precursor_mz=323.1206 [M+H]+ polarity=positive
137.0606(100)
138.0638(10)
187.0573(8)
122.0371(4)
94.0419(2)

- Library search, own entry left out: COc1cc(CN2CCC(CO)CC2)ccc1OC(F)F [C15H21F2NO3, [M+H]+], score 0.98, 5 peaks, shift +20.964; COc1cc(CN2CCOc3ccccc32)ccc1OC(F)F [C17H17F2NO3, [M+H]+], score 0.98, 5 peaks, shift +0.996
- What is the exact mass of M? 322.1129
- Candidate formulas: C16H16F2N2O3 (+1.3 ppm), C11H14N8O4 (-1.5 ppm), C13H20ClF5O (+3.2 ppm), C22H14N2O (+8.4 ppm); 61 CHNOPSFCl formulas within 10 ppm
- Top-ranked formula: C16H16F2N2O3
- Assign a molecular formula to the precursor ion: C16H17F2N2O3+
- In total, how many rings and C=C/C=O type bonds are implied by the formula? 9
- Which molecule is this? N-{[4-(difluoromethoxy)-3-methoxyphenyl]methyl}-6-methylpyridine-2-carboxamide
- Translate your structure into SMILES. COc1cc(CNC(=O)c2cccc(C)n2)ccc1OC(F)F
- Instrument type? Bruker timsTOF Pro 2
- CE: 40 eV
- CCS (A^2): 181.8
